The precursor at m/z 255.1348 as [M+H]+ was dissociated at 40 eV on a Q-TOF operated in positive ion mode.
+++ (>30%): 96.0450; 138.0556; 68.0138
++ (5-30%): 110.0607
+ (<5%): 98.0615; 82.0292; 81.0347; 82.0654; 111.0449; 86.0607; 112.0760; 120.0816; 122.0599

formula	C12H18N2O4
smiles	CCCN(CC(=O)O)C(=O)c1c(CC)noc1C
